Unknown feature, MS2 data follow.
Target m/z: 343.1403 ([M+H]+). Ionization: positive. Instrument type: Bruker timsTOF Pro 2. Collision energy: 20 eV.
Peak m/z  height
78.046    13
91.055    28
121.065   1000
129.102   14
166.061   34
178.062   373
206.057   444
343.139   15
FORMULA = C17H18N4O4
SMILES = COc1cccc(CNC(=O)Cn2c(=O)c(C#N)c(C)n(C)c2=O)c1
NAME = 2-(5-cyano-3,4-dimethyl-2,6-dioxo-1,2,3,6-tetrahydropyrimidin-1-yl)-N-[(3-methoxyphenyl)methyl]acetamide
